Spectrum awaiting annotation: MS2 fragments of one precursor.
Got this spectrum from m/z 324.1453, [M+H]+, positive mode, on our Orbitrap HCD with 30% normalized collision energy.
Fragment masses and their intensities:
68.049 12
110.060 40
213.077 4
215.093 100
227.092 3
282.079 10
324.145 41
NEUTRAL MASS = 323.1382
FRAGMENTS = 215.093 C11H11N4O+, 213.077 C11H9N4O+, 110.060 C6H8NO+, 68.049 C4H6N+
FORMULA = C17H17N5O2
GROUPS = benzene ring; imidazole
SMILES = Cc1noc(C)c1CN1CC(O)=C(c2nc3ccccc3[nH]2)C1=N
